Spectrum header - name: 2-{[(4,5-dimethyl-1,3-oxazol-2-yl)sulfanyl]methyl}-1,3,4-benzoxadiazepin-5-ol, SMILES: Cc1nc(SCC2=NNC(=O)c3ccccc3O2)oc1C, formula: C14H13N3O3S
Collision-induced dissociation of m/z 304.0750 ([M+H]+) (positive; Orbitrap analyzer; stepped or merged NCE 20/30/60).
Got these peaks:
# high, > 30 %
121.0280, 304.0743
# mid, 5–30 %
91.0539, 110.0598, 175.0501, 176.0580, 271.0951
# low, ≤ 5 %
65.0383, 98.0598, 119.0489, 138.0545, 270.0875
